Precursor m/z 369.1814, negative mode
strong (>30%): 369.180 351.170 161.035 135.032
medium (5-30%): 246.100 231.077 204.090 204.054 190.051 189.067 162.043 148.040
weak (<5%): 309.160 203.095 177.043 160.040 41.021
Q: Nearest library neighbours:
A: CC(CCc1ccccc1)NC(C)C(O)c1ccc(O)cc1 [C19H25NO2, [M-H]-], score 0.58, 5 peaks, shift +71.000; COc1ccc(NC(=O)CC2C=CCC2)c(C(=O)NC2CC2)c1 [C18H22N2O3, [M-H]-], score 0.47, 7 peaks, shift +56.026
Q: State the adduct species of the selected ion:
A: [M-H]-
Q: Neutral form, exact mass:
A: 370.1893
Q: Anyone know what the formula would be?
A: C21H26N2O4
Q: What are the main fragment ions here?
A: 351.170 C21H23N2O3-; 246.100 C13H14N2O3-; 204.090 C11H12N2O2-; 204.054 C10H8N2O3-; 162.043 C8H6N2O2-; 161.035 C8H5N2O2-; 148.040 C8H6NO2-; 135.032 C7H5NO2-
Q: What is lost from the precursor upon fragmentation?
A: H2O (water) to 351.170
Q: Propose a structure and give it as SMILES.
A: Cc1ccccc1CC(C)(C)NCC(O)c1ccc(O)c2c1OCC(=O)N2
Q: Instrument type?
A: Orbitrap ID-X, MSn scans merged into one pseudo-MS2
Q: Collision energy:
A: merged NCE 20/30/40/60
